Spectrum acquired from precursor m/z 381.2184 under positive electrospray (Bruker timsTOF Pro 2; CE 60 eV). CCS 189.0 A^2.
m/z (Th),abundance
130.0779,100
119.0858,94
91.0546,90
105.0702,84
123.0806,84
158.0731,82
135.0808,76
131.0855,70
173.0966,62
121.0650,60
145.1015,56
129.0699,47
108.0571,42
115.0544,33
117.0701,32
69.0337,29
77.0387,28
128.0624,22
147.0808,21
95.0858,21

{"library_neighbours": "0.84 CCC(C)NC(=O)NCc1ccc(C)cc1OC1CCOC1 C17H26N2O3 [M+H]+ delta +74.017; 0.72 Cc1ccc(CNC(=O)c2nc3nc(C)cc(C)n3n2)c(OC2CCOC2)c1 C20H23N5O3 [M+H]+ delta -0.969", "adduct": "[M+H]+", "candidate_formulas": "C18H31F3N2OS (+0.5 ppm), C23H28N2O3 (+3.0 ppm), C20H30ClFN4 (-8.4 ppm); 50 CHNOPSFCl formulas within 10 ppm", "formula": "C23H28N2O3", "precursor_ion": "C23H29N2O3+", "rdbe": "11", "smiles": "Cc1ccc(CNC(=O)NC2(C)Cc3ccccc3C2)c(OC2CCOC2)c1"}
